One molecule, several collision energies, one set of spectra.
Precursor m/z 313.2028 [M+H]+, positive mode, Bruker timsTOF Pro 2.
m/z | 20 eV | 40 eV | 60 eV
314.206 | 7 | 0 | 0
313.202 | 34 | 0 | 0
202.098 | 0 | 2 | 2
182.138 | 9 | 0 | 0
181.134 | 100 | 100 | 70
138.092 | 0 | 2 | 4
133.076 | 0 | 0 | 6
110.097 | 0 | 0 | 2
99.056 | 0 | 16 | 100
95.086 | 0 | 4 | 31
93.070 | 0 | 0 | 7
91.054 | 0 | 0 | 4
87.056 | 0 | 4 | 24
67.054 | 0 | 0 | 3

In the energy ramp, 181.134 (C10H17N2O+) starts as the base peak and 99.056 (C4H7N2O+) ends as it.
Which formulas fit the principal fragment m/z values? 181.134 C10H17N2O+; 99.056 C4H7N2O+; 95.086 C7H11+; 87.056 C3H7N2O+. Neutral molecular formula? C18H24N4O. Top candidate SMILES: Cc1nc2ccccc2n1CCNC(=O)N1CCC2CCCC21. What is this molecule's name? rac-(3aR,6aR)-N-[2-(2-methyl-1H-1,3-benzodiazol-1-yl)ethyl]-octahydrocyclopenta[b]pyrrole-1-carboxamide.
